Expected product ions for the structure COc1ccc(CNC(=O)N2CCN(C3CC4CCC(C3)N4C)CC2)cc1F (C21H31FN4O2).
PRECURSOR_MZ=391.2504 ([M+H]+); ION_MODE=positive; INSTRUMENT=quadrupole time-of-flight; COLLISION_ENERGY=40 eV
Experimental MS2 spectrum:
82.0651 | 21 "C5H8N+"
98.0970 | 158 "C6H12N+"
124.1129 | 999 "C8H14N+"
210.1960 | 86 "C12H24N3+"
391.2491 | 116 "C21H32FN4O2+"
CCS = 182.4
